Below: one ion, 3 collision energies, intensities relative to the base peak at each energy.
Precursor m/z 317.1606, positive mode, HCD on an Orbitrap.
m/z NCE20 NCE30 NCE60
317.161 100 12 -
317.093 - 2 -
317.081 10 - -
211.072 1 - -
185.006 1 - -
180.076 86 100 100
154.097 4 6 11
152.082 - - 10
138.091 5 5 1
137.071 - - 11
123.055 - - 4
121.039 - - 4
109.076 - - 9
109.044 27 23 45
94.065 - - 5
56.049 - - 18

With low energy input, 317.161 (C16H21N4O3+) is the prominent product ion; with high energy input, 180.076 (C8H10N3O2+) is.
- Ion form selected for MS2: [M+H]+
- Peak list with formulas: 180.076 C8H10N3O2+; 154.097 C7H12N3O+; 137.071 C7H9N2O+
- Which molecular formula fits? C16H20N4O3
- Can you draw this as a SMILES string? COc1ccc(NC(=O)Nc2c(C)nc(OC)nc2C)c(C)c1
